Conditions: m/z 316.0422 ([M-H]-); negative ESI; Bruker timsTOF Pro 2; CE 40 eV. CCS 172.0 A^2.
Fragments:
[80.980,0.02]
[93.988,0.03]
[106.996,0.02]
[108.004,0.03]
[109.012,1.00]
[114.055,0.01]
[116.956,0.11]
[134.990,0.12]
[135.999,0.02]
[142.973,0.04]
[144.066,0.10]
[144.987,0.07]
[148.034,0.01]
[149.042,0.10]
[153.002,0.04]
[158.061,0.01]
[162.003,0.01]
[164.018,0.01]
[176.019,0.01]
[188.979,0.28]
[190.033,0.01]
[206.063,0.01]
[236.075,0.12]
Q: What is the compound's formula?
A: C13H16ClNO4S
Q: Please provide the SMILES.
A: O=C(O)CC1CN(C(=O)CCc2ccc(Cl)s2)CCO1
